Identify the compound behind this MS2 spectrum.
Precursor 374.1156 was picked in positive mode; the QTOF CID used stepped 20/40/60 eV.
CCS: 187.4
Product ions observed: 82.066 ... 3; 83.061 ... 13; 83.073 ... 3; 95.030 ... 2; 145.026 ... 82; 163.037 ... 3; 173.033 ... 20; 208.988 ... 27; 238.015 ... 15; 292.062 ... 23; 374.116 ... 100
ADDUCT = [M+H]+
PRECURSOR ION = C16H19F3N3O2S+
FORMULA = C16H18F3N3O2S
GROUPS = sulfonamide; benzene ring; piperidine; imidazole; trifluoromethyl
SMILES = Cc1cncn1C1CCN(S(=O)(=O)c2ccc(C(F)(F)F)cc2)CC1
